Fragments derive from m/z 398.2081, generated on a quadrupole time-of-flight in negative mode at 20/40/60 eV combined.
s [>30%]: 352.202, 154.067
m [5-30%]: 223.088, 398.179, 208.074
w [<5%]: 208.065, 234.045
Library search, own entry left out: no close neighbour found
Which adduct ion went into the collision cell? [M+HCOO]-
Suggest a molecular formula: C21H27N3O2
From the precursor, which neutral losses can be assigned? CH2O2 (formic acid from the adduct) to 352.202
Which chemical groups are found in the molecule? methoxy, urea, benzene ring, pyridine, piperidine
Please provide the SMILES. COC1CCN(C(=O)NC(C)c2ccc(-c3ccncc3)cc2)C(C)C1
Title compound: 4-methoxy-2-methyl-N-{1-[4-(pyridin-4-yl)phenyl]ethyl}piperidine-1-carboxamide
